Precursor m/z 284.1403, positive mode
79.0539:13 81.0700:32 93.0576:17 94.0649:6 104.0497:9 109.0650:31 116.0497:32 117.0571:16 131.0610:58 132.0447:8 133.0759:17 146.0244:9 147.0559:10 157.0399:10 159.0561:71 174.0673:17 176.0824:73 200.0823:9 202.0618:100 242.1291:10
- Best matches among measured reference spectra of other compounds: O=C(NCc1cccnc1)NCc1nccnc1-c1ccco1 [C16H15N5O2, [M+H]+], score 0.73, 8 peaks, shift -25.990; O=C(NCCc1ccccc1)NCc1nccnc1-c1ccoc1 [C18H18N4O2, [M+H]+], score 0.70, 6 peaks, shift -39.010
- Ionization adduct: [M+H-H2O]+
- Possible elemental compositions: C16H19N3O3 (+3.1 ppm), C10H21F2N3O5 (-4.4 ppm), C11H20ClN7O (+6.0 ppm); 30 CHNOPSFCl formulas within 10 ppm
- Neutral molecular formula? C16H19N3O3
- m/z 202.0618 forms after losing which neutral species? C6H10
- Structural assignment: O=C(CC1(O)CCCC1)Nc1cccc(-n2cc[nH]c2=O)c1
- Compound: 2-(1-hydroxycyclopentyl)-N-[3-(2-oxo-2,3-dihydro-1H-imidazol-1-yl)phenyl]acetamide
- MS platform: Bruker timsTOF Pro 2
- Collision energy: 40 eV
- CCS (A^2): 168.0
